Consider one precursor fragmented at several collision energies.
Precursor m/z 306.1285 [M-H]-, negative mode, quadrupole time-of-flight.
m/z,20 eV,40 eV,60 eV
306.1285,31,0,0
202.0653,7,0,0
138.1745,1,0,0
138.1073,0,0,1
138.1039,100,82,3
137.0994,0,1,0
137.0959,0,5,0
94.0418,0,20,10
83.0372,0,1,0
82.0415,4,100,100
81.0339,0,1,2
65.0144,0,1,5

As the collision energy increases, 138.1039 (C7H12N3-) gives way to 82.0415 (C3H4N3-) as the dominant ion.
Q: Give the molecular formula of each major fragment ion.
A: 138.1039 C7H12N3-, 94.0418 C4H4N3-, 82.0415 C3H4N3-
Q: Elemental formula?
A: C15H21N3O2S
Q: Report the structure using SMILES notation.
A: c1cc(NS(=O)(=O)CCc2ccccc2)n(CC(C)C)n1
Q: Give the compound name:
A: N-[1-(2-methylpropyl)-1H-pyrazol-5-yl]-2-phenylethane-1-sulfonamide
